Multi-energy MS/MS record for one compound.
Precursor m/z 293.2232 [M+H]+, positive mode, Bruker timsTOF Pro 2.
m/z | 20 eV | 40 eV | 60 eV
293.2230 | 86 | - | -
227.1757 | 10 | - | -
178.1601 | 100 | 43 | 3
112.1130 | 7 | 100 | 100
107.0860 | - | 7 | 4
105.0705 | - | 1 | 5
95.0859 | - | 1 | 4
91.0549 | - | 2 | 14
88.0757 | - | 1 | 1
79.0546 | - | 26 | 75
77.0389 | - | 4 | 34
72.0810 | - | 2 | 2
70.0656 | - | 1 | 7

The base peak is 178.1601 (C12H20N+) when the collision energy is low and 112.1130 (C7H14N+) when it is high.
Formula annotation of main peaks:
227.1757 C12H23N2O2+, 178.1601 C12H20N+, 112.1130 C7H14N+, 91.0549 C7H7+, 79.0546 C6H7+, 77.0389 C6H5+
What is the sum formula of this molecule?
C17H28N2O2
Assigned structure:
C(NC(C(=O)N1CCOCC1)C(C)C)C1CC2C=CC1C2
Structure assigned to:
2-[({bicyclo[2.2.1]hept-5-en-2-yl}methyl)amino]-3-methyl-1-(morpholin-4-yl)butan-1-one
